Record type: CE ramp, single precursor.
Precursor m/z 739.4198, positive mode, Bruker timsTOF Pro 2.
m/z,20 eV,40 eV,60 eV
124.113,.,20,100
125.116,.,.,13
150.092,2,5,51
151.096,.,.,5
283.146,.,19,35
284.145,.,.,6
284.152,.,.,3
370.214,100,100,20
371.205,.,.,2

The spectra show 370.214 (C21H28N3O3+) as the strongest signal at low energy, with 124.113 (C8H14N+) taking its place at high energy.
What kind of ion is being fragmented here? [2M+H]+
Provide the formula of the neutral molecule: C21H27N3O3
Structure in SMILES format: CCn1c(C)cc(C(=O)Nc2cccc(C(=O)N3CCOCC3)c2C)c1C
Name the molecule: 1-ethyl-2,5-dimethyl-N-[2-methyl-3-(morpholine-4-carbonyl)phenyl]-1H-pyrrole-3-carboxamide
